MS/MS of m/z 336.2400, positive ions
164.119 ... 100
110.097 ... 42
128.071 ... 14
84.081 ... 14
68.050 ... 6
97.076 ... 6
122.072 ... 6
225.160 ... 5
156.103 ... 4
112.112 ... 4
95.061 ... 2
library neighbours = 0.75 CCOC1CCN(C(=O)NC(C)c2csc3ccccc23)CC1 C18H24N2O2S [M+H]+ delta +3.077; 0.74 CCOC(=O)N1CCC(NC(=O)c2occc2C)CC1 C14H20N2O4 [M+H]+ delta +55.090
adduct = [M+H]+
formula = C17H29N5O2
fragments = 225.160 C12H21N2O2+; 164.119 C9H14N3+; 128.071 C6H10NO2+; 122.072 C6H8N3+; 110.097 C7H12N+; 97.076 C5H9N2+; 84.081 C5H10N+; 68.050 C4H6N+
diagnostic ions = 84.081 = tetrahydropyridinium (piperidine type)
groups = secondary amine; carbamate; piperidine
smiles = CCOC(=O)N1CCC(NC2CCCn3nc(C(C)C)nc32)CC1
instrument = Bruker timsTOF Pro 2
collision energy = 40 eV
ccs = 178.5
